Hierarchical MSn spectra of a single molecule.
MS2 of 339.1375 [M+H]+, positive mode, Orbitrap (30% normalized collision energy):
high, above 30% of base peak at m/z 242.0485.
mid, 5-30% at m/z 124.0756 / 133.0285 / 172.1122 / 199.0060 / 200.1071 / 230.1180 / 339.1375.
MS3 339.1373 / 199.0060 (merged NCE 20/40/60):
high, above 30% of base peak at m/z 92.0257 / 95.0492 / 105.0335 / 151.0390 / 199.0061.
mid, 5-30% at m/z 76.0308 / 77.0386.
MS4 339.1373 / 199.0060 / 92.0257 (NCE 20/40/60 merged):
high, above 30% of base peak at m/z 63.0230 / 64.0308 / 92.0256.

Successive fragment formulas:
C16H23N2O4S+, minus C8H16N2 gives C8H7O4S+, minus C2H3O3S gives C6H4O+
Formula	C16H22N2O4S
Smiles	C=C1CCN(C(=O)c2ccc(OC)c(S(=O)(=O)N(C)C)c2)CC1
